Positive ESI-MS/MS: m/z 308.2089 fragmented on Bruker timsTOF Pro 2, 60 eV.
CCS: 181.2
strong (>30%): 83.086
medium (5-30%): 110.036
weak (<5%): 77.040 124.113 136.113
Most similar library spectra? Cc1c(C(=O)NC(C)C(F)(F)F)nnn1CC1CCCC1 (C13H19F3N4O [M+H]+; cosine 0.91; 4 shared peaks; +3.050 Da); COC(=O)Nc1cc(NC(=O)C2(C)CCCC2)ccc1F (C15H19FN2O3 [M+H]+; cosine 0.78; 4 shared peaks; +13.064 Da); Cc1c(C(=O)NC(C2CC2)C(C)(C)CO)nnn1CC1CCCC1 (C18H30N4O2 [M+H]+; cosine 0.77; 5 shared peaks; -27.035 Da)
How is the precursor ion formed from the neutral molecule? [M+H]+
Formula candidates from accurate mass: C15H25N5O2 (+2.6 ppm), C14H30ClN3O2 (-3.4 ppm), C10H26ClN9 (+5.4 ppm), C14H29NO6 (+7.0 ppm), C12H29N5O2S (-8.4 ppm); 9 CHNOPSFCl formulas within 10 ppm
Molecular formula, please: C15H25N5O2
Give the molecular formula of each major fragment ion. 110.036 C4H4N3O+, 83.086 C6H11+
Precursor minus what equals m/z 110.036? C11H22N2O
Which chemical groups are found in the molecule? amide
Molecular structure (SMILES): CNC(=O)CC(C)NC(=O)c1nnn(CC2CCCC2)c1C
Which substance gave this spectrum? 3-{[1-(cyclopentylmethyl)-5-methyl-1H-1,2,3-triazol-4-yl]formamido}-N-methylbutanamide
